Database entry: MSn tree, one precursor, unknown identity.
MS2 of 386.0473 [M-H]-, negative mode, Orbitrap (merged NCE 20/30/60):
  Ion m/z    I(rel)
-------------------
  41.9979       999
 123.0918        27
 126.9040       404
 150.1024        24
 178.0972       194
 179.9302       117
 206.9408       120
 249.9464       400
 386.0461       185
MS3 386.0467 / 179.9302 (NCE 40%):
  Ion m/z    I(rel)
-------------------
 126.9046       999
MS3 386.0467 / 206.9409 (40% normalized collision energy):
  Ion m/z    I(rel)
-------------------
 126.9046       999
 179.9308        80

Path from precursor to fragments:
C13H17IN5O-, minus C9H13N3O gives C4H4IN2-
FORMULA: C13H18IN5O
SMILES: Cn1ncc(I)c1C(=O)NCc1cc(C(C)(C)C)n[nH]1
